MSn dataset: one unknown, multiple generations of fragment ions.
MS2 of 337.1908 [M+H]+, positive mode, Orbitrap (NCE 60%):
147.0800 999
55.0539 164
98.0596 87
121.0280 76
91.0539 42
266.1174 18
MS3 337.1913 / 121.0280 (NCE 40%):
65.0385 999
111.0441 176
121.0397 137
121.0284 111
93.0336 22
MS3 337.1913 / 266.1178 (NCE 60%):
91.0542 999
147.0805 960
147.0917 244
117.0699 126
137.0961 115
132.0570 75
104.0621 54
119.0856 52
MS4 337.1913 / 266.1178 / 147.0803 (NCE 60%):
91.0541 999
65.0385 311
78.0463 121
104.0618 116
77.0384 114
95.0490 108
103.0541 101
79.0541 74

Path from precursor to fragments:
C21H25N2O2+, minus C4H9N gives C17H16NO2+, minus C7H5NO gives C10H11O+
Which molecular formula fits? C21H24N2O2
Identify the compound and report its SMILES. c1cc(NC(=O)c2ccc(C(C)C)cc2)ccc1C(=O)N1CCCC1
